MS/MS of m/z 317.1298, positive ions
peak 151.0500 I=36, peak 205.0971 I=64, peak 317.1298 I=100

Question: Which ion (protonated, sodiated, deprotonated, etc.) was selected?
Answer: [M+H]+
Question: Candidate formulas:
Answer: C17H17FN2O3 (+0.6 ppm), C18H21O3P (-1.0 ppm), C15H19F3N2S (+1.3 ppm), C11H18FN6O2P (+3.9 ppm); 27 CHNOPSFCl formulas within 5 ppm
Question: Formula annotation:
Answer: C17H17FN2O3
Question: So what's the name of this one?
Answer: 6-[4-(4-fluorophenoxy)piperidin-1-yl]pyridine-3-carboxylic acid
Question: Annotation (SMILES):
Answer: O=C(O)c1ccc(N2CCC(Oc3ccc(F)cc3)CC2)nc1
Question: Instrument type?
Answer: Orbitrap ID-X
Question: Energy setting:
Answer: NCE 20
